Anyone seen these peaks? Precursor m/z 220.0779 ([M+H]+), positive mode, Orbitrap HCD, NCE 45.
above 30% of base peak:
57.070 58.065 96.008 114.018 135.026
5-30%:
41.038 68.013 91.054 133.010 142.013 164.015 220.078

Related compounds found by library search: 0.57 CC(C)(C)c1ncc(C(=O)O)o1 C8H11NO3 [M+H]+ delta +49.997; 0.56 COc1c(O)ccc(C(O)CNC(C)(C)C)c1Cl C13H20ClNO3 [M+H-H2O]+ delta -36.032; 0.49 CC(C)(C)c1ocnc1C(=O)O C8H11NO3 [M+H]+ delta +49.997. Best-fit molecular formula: C9H11F2NO3. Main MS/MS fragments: 57.070 C4H9+, 41.038 C3H5+. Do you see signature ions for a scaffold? 57.070 = butyl cation. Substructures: carboxylic acid. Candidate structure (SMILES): CC(C)(C)c1nc(C(F)F)c(C(=O)O)o1.
